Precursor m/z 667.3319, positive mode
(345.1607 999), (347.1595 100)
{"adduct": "[2M+Na]+", "formula": "C17H26N2O2S", "precursor_ion": "C34H52N4NaO4S2+", "fragments": "345.1607 C17H26N2NaO2S+", "instrument": "Bruker timsTOF Pro 2", "collision_energy": "stepped 20/40/60 eV", "ccs": "255.8"}
